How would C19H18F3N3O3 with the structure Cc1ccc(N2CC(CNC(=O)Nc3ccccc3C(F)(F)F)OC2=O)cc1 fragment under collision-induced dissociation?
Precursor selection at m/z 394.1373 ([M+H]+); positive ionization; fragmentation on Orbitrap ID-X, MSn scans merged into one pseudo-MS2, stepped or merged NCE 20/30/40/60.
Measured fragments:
30-100% | 120.0805 [C8H10N+] / 207.1125 [C11H15N2O2+] / 233.0919 [C12H13N2O3+]
5-30% | 56.0492 [C3H6N+] / 65.0384 / 82.0285 [C4H4NO+] / 91.0541 [C7H7+] / 118.0648 [C8H8N+] / 130.0650 [C9H8N+] / 131.0728 [C9H9N+] / 142.0458 [C7H6F2N+] / 146.0961 [C10H12N+] / 162.0521 [C7H7F3N+] / 189.1020 [C11H13N2O+] / 352.1286
0-5% | 133.0883 [C9H11N+]
